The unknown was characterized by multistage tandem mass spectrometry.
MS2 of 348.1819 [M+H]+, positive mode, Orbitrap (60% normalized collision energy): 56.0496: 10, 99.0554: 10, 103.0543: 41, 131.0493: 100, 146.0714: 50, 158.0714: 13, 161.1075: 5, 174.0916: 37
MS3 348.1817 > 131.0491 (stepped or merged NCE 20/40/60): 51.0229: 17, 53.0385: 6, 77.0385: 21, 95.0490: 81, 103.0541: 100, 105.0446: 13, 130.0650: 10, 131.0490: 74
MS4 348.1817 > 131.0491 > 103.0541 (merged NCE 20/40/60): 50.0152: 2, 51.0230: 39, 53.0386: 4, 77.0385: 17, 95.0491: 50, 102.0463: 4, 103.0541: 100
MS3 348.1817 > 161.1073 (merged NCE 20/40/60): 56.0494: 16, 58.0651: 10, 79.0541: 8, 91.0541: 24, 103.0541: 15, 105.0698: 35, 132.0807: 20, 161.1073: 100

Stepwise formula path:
C20H22N5O+ -(C11H15N5)-> C9H7O+ -(CO)-> C8H7+
C20H22N5O+ -(C10H9N3O)-> C10H13N2+
Chemical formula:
C20H21N5O
Inferred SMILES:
c1nc(CN2CCNC(=O)CC2c2ccccc2)n(-c2ccccc2)n1
